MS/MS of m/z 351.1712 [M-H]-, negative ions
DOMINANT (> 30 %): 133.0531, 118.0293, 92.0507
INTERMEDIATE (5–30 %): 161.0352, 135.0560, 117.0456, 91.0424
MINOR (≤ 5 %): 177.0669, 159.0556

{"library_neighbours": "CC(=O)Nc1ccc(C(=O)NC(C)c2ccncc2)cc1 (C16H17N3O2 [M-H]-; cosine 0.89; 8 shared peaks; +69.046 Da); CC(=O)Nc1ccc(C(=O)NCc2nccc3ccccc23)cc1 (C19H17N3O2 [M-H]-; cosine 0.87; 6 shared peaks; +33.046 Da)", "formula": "C21H24N2O3", "groups": "amide; methoxy; benzene ring", "smiles": "COc1ccc(C2(NC(=O)c3ccc(NC(C)=O)cc3)CCCC2)cc1", "instrument": "Bruker timsTOF Pro 2", "collision_energy": "60 eV", "ccs": "201.2"}
